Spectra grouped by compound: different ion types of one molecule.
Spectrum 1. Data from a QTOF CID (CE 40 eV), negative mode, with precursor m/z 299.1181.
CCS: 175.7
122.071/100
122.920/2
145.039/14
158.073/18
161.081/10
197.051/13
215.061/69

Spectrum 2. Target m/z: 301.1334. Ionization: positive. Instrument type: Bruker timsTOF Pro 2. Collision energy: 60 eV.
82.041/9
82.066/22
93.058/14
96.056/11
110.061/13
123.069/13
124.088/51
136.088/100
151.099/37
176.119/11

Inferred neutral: 300.1254 from 299.1181 as [M-H]-; 300.1261 from 301.1334 as [M+H]+
FORMULA	C12H20N4O3S
FRAGMENTS	from the [M+H]+ precursor, 151.099 C7H11N4+; 136.088 C7H10N3+; 124.088 C6H10N3+; 96.056 C4H6N3+; 82.041 C3H4N3+
SMILES	COCC1(S(=O)(=O)NCc2nnc3n2CCCC3)CC1
